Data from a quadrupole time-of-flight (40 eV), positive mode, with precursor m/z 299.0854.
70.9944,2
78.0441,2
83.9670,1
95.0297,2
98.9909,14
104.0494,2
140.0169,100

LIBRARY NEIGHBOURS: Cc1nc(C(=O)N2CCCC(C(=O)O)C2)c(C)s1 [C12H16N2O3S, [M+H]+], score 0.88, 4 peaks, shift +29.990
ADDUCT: [M+H-NH3]+
FORMULA: C16H17N3O2S
SMILES: Cc1nc(C(=O)N2Cc3ccccc3CC2C(N)=O)c(C)s1
NAME: (3S)-2-(2,5-dimethyl-1,3-thiazole-4-carbonyl)-1,2,3,4-tetrahydroisoquinoline-3-carboxamide
